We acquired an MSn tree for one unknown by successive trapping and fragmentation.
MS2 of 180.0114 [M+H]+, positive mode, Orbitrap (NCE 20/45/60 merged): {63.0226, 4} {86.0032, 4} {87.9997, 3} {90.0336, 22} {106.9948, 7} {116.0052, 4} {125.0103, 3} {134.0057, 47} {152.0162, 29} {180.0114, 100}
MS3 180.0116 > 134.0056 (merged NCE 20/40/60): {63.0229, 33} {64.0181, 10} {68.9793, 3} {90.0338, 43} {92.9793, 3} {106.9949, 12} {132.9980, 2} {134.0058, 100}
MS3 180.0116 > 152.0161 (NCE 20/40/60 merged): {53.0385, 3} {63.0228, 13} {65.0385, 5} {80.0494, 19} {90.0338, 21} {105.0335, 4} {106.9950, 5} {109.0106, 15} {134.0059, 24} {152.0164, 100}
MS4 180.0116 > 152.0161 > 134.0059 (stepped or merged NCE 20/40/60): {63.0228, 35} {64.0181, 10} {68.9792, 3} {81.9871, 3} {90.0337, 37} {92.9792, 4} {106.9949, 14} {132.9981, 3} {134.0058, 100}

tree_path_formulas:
C8H6NO2S+ -(CH2O2)-> C7H4NS+
C8H6NO2S+ -(CO)-> C7H6NOS+ -(H2O)-> C7H4NS+
{"formula": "C8H5NO2S", "smiles": "O=C(O)c1nc2ccccc2s1", "name": "Benzothiazole-2-carboxylic acid"}
